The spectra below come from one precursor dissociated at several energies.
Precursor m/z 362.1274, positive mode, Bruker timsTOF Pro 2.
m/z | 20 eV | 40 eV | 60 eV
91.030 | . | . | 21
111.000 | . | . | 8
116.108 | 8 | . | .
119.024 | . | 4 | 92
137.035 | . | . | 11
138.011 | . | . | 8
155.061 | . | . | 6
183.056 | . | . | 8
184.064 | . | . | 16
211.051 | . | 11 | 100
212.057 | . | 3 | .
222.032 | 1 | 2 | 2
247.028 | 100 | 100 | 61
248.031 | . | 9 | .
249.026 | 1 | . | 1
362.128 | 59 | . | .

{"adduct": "[M+H]+", "fragments": "137.035 C6H5N2O2+; 119.024 C6H3N2O+; 91.030 C5H3N2+", "formula": "C18H20ClN3O3", "smiles": "CC1CN(C(=O)Nc2ccnc(Oc3ccccc3Cl)c2)CC(C)O1"}
